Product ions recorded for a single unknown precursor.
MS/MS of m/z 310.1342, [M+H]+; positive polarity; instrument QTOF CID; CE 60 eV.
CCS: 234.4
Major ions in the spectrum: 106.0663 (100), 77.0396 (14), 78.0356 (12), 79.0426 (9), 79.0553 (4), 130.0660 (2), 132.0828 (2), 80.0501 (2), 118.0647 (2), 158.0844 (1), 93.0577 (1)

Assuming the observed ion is [M+H]+, M is 310.1342 - 1.0073 = 309.1269 Da.
Taking C13H19N5O2S from the 34 candidates at 10 ppm (+3.2 ppm error, RDBE 7).
Assign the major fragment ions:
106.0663 C7H8N+, loss of C6H12N4O2S
79.0426 C5H5N+, loss of C8H15N4O2S
78.0356 C2H8NS+, loss of C11H12N4O2
77.0396 C6H5+, loss of C7H15N5O2S
On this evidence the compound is N,N-dimethyl-2-{1-[(1S)-1-(pyridin-3-yl)ethyl]-1H-1,2,3-triazol-4-yl}ethane-1-sulfonamide (C13H19N5O2S), SMILES CC(c1cccnc1)n1cc(CCS(=O)(=O)N(C)C)nn1.
